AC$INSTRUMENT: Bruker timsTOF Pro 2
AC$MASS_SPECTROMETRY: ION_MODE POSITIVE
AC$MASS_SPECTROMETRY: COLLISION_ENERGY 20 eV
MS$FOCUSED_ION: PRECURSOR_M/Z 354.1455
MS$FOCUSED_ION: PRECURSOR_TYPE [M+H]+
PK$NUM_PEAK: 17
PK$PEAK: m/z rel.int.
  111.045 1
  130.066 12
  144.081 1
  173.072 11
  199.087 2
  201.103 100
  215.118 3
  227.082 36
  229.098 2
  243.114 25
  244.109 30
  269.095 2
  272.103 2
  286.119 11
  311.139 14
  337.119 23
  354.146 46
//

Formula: C19H19N3O4
Smiles: NC(=O)c1cn(CC(=O)N2CCOCC2c2ccco2)c2ccccc12
Name: 1-{2-[3-(furan-2-yl)morpholin-4-yl]-2-oxoethyl}-1H-indole-3-carboxamide
